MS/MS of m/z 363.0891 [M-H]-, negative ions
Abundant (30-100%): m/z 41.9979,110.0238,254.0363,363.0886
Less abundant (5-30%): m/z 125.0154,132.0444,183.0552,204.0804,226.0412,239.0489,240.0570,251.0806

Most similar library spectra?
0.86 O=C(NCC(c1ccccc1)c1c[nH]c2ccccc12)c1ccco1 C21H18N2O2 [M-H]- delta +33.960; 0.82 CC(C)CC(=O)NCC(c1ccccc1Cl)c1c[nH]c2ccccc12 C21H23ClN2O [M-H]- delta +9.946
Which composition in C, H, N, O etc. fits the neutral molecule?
C21H17ClN2O2
Main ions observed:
251.0806 C15H11N2O2-; 240.0570 C15H11ClN-; 183.0552 C11H7N2O-; 110.0238 C5H4NO2-; 41.9979 CNO-
Number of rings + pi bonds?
14
Assigned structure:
O=C(NCC(c1ccccc1Cl)c1c[nH]c2ccccc12)c1ccco1
Record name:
N-[2-(2-chlorophenyl)-2-(1H-indol-3-yl)ethyl]furan-2-carboxamide
Instrument:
Orbitrap ID-X
Collision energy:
stepped or merged NCE 20/30/60
